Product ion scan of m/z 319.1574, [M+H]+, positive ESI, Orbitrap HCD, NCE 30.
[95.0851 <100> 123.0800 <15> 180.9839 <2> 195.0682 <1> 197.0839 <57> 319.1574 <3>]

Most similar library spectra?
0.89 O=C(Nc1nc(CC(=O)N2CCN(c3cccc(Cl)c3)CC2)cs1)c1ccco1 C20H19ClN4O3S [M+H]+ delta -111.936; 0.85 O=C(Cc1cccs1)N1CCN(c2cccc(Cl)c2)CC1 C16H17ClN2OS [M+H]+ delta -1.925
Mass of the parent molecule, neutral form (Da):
318.1499
Candidate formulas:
C18H23ClN2O (+0.7 ppm), C17H23N2O2P (+1.3 ppm), C15H24ClFN2O2 (-2.9 ppm), C16H27FOS2 (+4.4 ppm); 18 CHNOPSFCl formulas within 5 ppm
Composition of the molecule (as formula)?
C18H23ClN2O
Which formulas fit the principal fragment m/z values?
197.0839 C10H14ClN2+, 123.0800 C8H11O+, 95.0851 C7H11+
Compound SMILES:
C(=O)(C1CC2CCC1C2)N1CCN(c2cccc(Cl)c2)CC1
